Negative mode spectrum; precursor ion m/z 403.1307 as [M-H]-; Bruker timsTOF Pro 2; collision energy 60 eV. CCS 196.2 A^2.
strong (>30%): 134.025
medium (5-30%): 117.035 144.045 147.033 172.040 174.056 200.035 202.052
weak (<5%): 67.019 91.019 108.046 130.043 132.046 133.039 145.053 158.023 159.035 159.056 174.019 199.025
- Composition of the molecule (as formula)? C23H20N2O5
- Give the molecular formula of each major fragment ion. 202.052 C11H8NO3-, 200.035 C11H6NO3-, 174.056 C10H8NO2-, 172.040 C10H6NO2-, 147.033 C8H5NO2-, 144.045 C9H6NO-, 134.025 C7H4NO2-, 117.035 C8H5O-
- Assigned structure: CC(NC(=O)COc1cccc(NC(=O)c2ccco2)c1)c1cc2ccccc2o1
- Which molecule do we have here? N-[3-({[1-(1-benzofuran-2-yl)ethyl]carbamoyl}methoxy)phenyl]furan-2-carboxamide
